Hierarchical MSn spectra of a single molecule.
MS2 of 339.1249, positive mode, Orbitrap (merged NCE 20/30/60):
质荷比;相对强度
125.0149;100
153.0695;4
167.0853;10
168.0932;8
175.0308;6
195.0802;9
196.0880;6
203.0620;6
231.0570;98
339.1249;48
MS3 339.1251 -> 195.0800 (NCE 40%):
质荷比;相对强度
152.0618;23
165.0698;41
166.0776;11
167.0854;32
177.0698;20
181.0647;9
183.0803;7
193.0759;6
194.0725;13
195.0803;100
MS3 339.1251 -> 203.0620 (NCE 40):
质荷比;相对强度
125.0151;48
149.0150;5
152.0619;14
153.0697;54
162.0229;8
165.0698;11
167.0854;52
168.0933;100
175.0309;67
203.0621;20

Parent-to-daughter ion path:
C20H20ClN2O+ -(C6H9ClN2)-> C14H11O+
C20H20ClN2O+ -(C7H8N2O)-> C13H12Cl+
Fragmented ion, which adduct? [M+H]+
Elemental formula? C20H19ClN2O
Suggested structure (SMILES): c1cccc(Cl)c1COc1cccc(CNCc2cccnc2)c1
